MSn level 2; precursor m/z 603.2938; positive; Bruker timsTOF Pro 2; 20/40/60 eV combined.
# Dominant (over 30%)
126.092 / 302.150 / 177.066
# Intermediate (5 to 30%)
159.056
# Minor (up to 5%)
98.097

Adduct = [2M+H]+
Formula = C16H19N3O3
Precursor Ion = C32H39N6O6+
Rdbe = 9
Smiles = Cn1cnc2cc(C(=O)OCCN3CCCCC3=O)ccc21
